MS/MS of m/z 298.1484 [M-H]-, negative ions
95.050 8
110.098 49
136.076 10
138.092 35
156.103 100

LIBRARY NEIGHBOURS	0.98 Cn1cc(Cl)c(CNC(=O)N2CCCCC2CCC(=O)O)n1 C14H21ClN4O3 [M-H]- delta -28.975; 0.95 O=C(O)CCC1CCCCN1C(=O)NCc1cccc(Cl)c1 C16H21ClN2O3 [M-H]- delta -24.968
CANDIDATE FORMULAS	C15H25NO3S (+0.5 ppm), C11H25NO8 (-7.8 ppm), C11H21N7OS (+9.5 ppm); 22 CHNOPSFCl formulas within 10 ppm
FORMULA	C15H25NO3S
NAME	3-{1-[2-(thian-4-yl)acetyl]piperidin-2-yl}propanoic acid
SMILES	O=C(O)CCC1CCCCN1C(=O)CC1CCSCC1
INSTRUMENT	Bruker timsTOF Pro 2
COLLISION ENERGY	60 eV
CCS	173.1
